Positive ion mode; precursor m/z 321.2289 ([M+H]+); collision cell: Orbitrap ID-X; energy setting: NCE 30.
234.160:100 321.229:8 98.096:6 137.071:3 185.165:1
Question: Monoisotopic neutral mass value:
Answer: 320.2212
Question: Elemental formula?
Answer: C17H28N4O2
Question: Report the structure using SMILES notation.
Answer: C1CCN(Cc2n[nH]c3c2COCC3)C(CN2CCOCC2)C1
Question: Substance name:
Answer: 4-{[1-({1H,4H,6H,7H-pyrano[4,3-c]pyrazol-3-yl}methyl)piperidin-2-yl]methyl}morpholine
